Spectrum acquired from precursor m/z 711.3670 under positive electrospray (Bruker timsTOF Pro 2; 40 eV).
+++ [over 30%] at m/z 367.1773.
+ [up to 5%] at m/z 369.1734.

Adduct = [2M+Na]+
Formula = C15H28N4O3S
Fragments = 367.1773 C15H28N4NaO3S+
